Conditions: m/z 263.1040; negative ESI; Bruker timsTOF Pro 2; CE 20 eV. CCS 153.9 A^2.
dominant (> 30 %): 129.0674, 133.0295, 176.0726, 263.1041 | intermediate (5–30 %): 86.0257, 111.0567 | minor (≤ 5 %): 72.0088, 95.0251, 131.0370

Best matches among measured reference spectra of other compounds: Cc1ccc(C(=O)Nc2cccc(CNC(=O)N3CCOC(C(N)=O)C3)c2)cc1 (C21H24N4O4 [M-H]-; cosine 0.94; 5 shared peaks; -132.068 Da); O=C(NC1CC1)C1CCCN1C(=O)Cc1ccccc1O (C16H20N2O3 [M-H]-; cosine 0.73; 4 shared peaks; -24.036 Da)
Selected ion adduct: [M-H]-
If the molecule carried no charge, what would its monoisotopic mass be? 264.1110
Which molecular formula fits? C13H16N2O4
Annotate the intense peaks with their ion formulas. 176.0726 C10H10NO2-; 133.0295 C8H5O2-; 129.0674 C5H9N2O2-; 111.0567 C5H7N2O-; 86.0257 C3H4NO2-
What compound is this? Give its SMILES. NC(=O)C1CN(C(=O)Cc2ccccc2O)CCO1
Give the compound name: 4-[2-(2-hydroxyphenyl)acetyl]morpholine-2-carboxamide
